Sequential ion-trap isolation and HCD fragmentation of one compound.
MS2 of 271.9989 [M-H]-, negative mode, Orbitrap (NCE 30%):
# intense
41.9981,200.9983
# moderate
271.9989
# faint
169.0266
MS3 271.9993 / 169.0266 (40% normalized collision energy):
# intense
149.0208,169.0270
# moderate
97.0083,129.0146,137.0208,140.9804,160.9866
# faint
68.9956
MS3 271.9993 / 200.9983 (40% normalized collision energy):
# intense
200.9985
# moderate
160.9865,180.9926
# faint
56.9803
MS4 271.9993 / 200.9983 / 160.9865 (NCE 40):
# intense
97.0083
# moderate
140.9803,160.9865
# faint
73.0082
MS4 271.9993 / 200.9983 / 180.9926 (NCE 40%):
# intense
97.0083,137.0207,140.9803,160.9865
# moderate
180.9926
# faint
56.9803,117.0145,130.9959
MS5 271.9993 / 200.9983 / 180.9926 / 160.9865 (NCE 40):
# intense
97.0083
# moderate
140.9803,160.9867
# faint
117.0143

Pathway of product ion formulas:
C11H5F3NO2S-, minus C2HNO2S gives C9H4F3-
C11H5F3NO2S-, minus C2HNO2 gives C9H4F3S-, minus F2H2 gives C9H2FS-
C11H5F3NO2S-, minus C2HNO2 gives C9H4F3S-, minus FH gives C9H3F2S-, minus FH gives C9H2FS-
1. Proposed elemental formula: C11H6F3NO2S
2. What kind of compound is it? Trifluoromethylbenzenes
3. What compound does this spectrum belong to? TCS-PIM-1-4a
4. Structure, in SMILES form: O=C1NC(=O)C(=Cc2cccc(C(F)(F)F)c2)S1
